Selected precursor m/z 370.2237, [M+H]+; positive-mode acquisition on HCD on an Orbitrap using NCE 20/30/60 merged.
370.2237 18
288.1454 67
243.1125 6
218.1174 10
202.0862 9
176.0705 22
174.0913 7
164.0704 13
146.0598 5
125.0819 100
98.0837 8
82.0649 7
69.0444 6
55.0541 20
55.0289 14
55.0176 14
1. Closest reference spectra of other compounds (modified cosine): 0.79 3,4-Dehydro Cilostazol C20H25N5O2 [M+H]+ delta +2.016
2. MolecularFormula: C20H27N5O2
3. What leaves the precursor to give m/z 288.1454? C6H10
4. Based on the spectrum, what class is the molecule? Organoheterocyclic compounds > Quinolines and derivatives > Quinolones and derivatives
5. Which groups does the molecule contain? lactam, benzene ring
6. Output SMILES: C1(=O)CCc2cc(OCCCCc3nnnn3C3CCCCC3)ccc2N1
7. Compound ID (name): cilostazol
